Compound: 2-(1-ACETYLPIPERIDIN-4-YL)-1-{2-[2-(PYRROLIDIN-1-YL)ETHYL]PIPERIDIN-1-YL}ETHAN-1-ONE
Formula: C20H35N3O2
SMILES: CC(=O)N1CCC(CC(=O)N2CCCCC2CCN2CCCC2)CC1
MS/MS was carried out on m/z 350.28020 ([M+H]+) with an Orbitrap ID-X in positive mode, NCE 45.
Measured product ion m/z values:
84.08028[28%] <C5H10N+>
124.07523[7%] <C7H10NO+>
126.09081[11%] <C7H12NO+>
251.17517[3%] <C14H23N2O2+>
279.20670[100%] <C16H27N2O2+>
350.28073[3%] <C20H36N3O2+>
